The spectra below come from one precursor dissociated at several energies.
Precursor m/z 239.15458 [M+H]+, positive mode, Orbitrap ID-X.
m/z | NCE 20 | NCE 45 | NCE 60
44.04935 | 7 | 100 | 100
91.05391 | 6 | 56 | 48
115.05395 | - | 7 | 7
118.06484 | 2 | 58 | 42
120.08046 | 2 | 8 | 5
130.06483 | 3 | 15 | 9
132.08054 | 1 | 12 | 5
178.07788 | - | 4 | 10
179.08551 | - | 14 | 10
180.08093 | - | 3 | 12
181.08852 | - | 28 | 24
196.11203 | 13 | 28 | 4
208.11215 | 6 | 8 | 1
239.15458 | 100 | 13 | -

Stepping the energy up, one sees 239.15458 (C16H19N2+) lose its lead to 44.04935 (C2H6N+).
Proposed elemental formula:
C16H18N2
Elucidated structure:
CN1Cc2c(N)cccc2C(c2ccccc2)C1
What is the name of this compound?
Nomifensine
